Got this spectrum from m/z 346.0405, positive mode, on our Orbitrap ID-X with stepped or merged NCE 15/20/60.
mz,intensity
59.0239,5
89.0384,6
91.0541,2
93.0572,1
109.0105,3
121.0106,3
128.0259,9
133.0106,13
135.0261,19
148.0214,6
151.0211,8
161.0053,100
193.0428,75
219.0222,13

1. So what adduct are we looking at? [M+H]+
2. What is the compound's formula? C16H12ClN3O2S
3. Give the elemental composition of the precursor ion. C16H13ClN3O2S+
4. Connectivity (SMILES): O=C(NNC(=O)c1csc2ccccc12)Nc1cccc(Cl)c1
5. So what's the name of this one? 2-(1-benzothien-3-ylcarbonyl)-N-(3-chlorophenyl)hydrazinecarboxamide
